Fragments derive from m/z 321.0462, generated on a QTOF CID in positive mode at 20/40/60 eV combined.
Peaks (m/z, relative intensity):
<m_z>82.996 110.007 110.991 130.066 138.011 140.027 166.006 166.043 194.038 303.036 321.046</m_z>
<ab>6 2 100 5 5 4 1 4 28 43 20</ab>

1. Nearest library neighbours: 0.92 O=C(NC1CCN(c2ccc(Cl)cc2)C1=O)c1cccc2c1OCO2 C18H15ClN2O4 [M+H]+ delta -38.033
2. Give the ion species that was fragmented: [M+H]+
3. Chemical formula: C15H13ClN2O2S
4. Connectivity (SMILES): O=C(NC1CCN(c2ccccc2Cl)C1=O)c1ccsc1
5. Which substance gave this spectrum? N-[1-(2-chlorophenyl)-2-oxopyrrolidin-3-yl]thiophene-3-carboxamide
